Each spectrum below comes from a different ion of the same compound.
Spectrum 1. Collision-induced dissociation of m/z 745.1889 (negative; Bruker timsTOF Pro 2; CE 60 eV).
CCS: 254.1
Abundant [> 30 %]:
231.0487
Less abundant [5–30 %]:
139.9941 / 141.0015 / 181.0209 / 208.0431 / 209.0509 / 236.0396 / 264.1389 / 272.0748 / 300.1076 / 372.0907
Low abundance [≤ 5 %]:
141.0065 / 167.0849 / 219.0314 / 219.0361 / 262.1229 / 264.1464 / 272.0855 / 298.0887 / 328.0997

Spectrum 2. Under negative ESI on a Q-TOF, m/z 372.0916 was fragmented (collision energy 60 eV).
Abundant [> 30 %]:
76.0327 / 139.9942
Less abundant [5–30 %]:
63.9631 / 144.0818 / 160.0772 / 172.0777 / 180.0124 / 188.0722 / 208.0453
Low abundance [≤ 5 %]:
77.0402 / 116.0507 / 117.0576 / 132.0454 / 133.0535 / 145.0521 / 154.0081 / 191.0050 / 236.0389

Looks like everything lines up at 373.0981 from 745.1889 as [2M-H]-; 373.0989 from 372.0916 as [M-H]- neutral.
- Provide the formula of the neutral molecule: C19H19NO5S
- Main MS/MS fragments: from the [M-H]- precursor, 180.0124 C8H6NO2S-; 172.0777 C11H10NO-; 144.0818 C10H10N-; 139.9942 C6H4O2S-; 76.0327 C6H4-
- Enter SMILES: O=C(O)C1CCCN1C(=O)c1ccc(S(=O)(=O)Cc2ccccc2)cc1
